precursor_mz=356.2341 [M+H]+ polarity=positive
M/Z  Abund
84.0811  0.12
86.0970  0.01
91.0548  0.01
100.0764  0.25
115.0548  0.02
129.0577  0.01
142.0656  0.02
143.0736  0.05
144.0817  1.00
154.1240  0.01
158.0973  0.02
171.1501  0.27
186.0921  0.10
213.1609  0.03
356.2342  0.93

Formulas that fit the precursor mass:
C12H31FN7O2P (+2.1 ppm), C21H29N3O2 (+2.4 ppm), C16H30ClN7 (+4.8 ppm), C14H34FN5S2 (+8.0 ppm); 31 CHNOPSFCl formulas within 10 ppm
Molecular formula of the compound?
C21H29N3O2
Composition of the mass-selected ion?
C21H30N3O2+
Peak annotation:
213.1609 C11H21N2O2+; 186.0921 C12H12NO+; 171.1501 C9H19N2O+; 144.0817 C10H10N+; 143.0736 C10H9N+; 100.0764 C5H10NO+; 84.0811 C5H10N+
Marker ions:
100.0764 = methylene-morpholinium
What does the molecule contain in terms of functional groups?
amide; tertiary amine; benzene ring; indole; morpholine; pyrrolidine
SMILES:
Cc1ccc2[nH]cc(CCC(=O)N3CCC(CN4CCOCC4)C3)c2c1
Which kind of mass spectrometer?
Bruker timsTOF Pro 2
CE:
20/40/60 eV combined
Collision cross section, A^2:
177.0
